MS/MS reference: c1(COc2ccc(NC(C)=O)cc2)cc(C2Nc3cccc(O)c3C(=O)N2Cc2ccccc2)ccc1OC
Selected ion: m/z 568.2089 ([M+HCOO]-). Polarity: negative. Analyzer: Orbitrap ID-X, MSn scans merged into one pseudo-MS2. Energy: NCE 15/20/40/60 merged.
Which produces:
m/z|intensité|attribution
522.2018|100|C31H28N3O5-
490.1752|15|C30H24N3O4-
251.0816|6|C15H11N2O2-
160.0271|4|C8H4N2O2-
150.0559|4|C8H8NO2-
149.0479|28|C8H7NO2-
134.0245|72|C7H4NO2-
118.0294|6|C7H4NO-
106.0298|16|C6H4NO-
78.0348|19|C5H4N-
41.9984|3|CNO-
